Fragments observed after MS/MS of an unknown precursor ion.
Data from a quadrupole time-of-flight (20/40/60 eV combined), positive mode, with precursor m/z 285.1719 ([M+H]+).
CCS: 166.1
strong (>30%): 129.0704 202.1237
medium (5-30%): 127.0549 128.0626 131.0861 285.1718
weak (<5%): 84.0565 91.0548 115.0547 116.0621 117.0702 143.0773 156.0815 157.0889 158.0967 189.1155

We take [M+H]+, so the intact neutral weighs 285.1719 - 1.0073 = 284.1646 Da.
At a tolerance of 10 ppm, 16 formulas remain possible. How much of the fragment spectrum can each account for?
C13H21FN4O2 -0.8 ppm, 23%
C14H25N2O2P -2.6 ppm, 22%
C16H20N4O +3.2 ppm, 99%
C11H26FN2O3P -6.6 ppm, 44%
C9H17FN10 +8.6 ppm, 55%
A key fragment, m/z 202.1237, matches C13H16NO+ derived from C16H20N4O and has no counterpart in C9H17FN10.
Formula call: C16H20N4O | +3.2 ppm | RDBE 9
Which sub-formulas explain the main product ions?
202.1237 C13H16NO+, loss of C3H5N3
131.0861 C10H11+, loss of C6H10N4O
129.0704 C10H9+, loss of C6H12N4O
128.0626 C10H8+, loss of C6H13N4O
127.0549 C10H7+, loss of C6H14N4O
Bond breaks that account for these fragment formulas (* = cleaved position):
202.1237 *CN1CCOC2(CCc3ccccc32)C1
131.0861 *CC1(*)CCc2ccccc21
129.0704 *CC1(*)CCc2ccccc21
128.0626 *CC1(*)CCc2ccccc21
Hence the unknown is Cn1cnnc1CN1CCOC2(CCc3ccccc32)C1, corresponding to C16H20N4O.
